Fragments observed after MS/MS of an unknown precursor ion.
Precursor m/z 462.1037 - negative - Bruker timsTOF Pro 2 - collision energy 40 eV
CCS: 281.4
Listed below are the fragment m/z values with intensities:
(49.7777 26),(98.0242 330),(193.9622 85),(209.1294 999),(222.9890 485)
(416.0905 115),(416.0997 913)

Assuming [M+HCOO]-, what neutral mass results? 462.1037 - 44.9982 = 417.1055 Da.
Elemental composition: C20H24BrN3O2, +0.7 ppm, RDBE 10.
Fragment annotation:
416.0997 C20H23BrN3O2-, loss of formic acid from the adduct (CH2O2)
222.9890 C9H8BrN2-, loss of C12H17NO4
209.1294 C11H17N2O2-, loss of C10H8BrNO2
193.9622 C8H5BrN-, loss of C13H20N2O4
98.0242 C4H4NO2-, loss of C17H21BrN2O2
The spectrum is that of N-[(5-bromo-1H-indol-2-yl)methyl]-1-cyclohexyl-5-oxopyrrolidine-3-carboxamide, C20H24BrN3O2, SMILES C(=O)(NCc1cc2cc(Br)ccc2[nH]1)C1CC(=O)N(C2CCCCC2)C1.
